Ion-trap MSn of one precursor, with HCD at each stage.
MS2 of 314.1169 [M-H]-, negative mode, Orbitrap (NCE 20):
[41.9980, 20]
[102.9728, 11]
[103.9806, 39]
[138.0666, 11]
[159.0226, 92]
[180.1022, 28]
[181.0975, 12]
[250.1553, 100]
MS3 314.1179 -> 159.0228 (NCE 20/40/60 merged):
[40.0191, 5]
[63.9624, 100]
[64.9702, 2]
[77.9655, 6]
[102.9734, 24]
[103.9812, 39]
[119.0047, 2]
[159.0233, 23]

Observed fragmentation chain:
C13H20N3O4S- -(C8H13NO2)-> C5H7N2O2S-
Formula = C13H21N3O4S
Smiles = CC1CCC(O)(c2nc(CS(=O)(=O)NC3CC3)no2)CC1
